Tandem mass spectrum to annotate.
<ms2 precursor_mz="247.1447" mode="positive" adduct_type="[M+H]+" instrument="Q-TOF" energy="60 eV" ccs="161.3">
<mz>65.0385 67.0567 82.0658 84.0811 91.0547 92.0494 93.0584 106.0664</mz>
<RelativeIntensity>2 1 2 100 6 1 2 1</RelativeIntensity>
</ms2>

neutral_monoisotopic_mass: 246.1368. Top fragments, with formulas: 91.0547 C7H7+, 84.0811 C5H10N+. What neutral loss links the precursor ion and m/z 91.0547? C7H12N2O2. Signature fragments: 91.0547 = benzyl/tropylium; 84.0811 = tetrahydropyridinium (piperidine type). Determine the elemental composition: C14H18N2O2. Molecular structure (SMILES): O=C(Nc1ccc2c(c1)CCO2)C1CCCCN1.
